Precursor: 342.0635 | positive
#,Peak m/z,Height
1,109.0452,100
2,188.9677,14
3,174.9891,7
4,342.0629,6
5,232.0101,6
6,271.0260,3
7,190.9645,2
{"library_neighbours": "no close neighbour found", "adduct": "[M+H]+", "candidate_formulas": "C15H16FNO3S2 (+1.9 ppm), C9H14Cl2FN7O2 (-2.3 ppm), C14H12FNO8 (+4.5 ppm), C7H12F5N5O3S (-5.5 ppm), C11H12FN7OS2 (+9.8 ppm); 98 CHNOPSFCl formulas within 10 ppm", "formula": "C15H16FNO3S2", "fragments": "232.0101 C8H10NO3S2+; 188.9677 C6H5O3S2+; 109.0452 C7H6F+", "smiles": "CCN(Cc1cccc(F)c1)C(=O)c1sccc1S(C)(=O)=O", "instrument": "Bruker timsTOF Pro 2", "collision_energy": "20 eV", "ccs": "169.8"}
